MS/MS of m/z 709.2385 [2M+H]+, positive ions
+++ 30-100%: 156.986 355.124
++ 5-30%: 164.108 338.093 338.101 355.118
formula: C17H20ClFN2O3
precursor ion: C34H41Cl2F2N4O6+
rdbe: 8
smiles: NC(=O)C1CCOC1C1CCN(C(=O)c2ccc(F)cc2Cl)CC1
name: (2R,3S)-2-[1-(2-chloro-4-fluorobenzoyl)piperidin-4-yl]oxolane-3-carboxamide
instrument: Bruker timsTOF Pro 2
collision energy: 60 eV
ccs: 260.4
